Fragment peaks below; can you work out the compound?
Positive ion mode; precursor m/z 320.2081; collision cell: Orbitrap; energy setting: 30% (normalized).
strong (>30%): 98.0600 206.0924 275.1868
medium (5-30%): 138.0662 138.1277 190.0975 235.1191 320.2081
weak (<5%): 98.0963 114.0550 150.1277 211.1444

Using [M+H]+, the arithmetic 320.2081 - 1.0073 gives 319.2008 Da for M.
Filtering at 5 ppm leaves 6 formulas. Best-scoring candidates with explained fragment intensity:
C16H25N5O2 0.0 ppm, 100%
C16H33NOS2 +1.5 ppm, 48%
C13H26FN5O3 -3.6 ppm, 30%
In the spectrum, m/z 206.0924 is attributed to C10H12N3O2+ from C16H25N5O2, which C16H33NOS2 cannot reproduce.
Formula C16H25N5O2 matches the most product ion signal (0.0 ppm, 7 rings plus double bonds).
Subformula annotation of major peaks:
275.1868 C15H23N4O+, loss of formamide (or NH3 + CO) (CH3NO)
235.1191 C11H15N4O2+, loss of piperidine (C5H11N)
206.0924 C10H12N3O2+, loss of C6H14N2
190.0975 C10H12N3O+, loss of C6H14N2O
138.1277 C9H16N+, loss of C7H10N4O2
138.0662 C6H8N3O+, loss of C10H18N2O
98.0600 C5H8NO+, loss of C11H18N4O
Cleavage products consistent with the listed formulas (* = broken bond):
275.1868 *C1(N2CCCCC2)CCN(c2nc(=O)cc(C)[nH]2)CC1
235.1191 *C1(C(N)=O)CCN(c2nc(=O)cc(C)[nH]2)CC1
190.0975 *C1(*)CCN(c2nc(=O)cc(C)[nH]2)CC1
The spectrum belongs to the C16H25N5O2 compound Cc1cc(=O)nc(N2CCC(C(N)=O)(N3CCCCC3)CC2)[nH]1.
